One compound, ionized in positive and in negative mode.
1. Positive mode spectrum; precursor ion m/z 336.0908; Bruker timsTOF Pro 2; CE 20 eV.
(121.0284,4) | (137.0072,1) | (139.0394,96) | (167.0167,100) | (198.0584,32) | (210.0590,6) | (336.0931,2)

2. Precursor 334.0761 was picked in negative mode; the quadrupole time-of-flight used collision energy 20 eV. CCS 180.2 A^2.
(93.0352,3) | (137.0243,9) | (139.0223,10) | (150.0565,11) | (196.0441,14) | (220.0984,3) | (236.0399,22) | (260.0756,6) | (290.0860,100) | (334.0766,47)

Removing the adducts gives 335.0835 from 336.0908 as [M+H]+, 335.0834 from 334.0761 as [M-H]-.
Formula: C16H17NO5S
Fragments: from the [M+H]+ precursor, 210.0590 C10H12NO2S+; 198.0584 C9H12NO2S+; 167.0167 C8H7O2S+; 139.0394 C7H7O3+; 121.0284 C7H5O2+
Smiles: Cc1oc(CN(C)C(=O)c2cc3c(s2)CCOC3)cc1C(=O)O
Name: 2-methyl-5-[(N-methyl-1-{4H,6H,7H-thieno[3,2-c]pyran-2-yl}formamido)methyl]furan-3-carboxylic acid
